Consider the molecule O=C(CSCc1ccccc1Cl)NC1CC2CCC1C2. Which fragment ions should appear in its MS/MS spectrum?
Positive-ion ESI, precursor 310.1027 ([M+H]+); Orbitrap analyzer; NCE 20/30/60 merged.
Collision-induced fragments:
55.054 22 C4H7+
67.054 103 C5H7+
89.038 25 C7H5+
93.070 21 C7H9+
95.085 411 C7H11+
112.112 23 C7H14N+
125.015 999 C7H6Cl+
171.003 131 C8H8ClS+
216.024 620 C9H11ClNOS+
310.103 201 C16H21ClNOS+
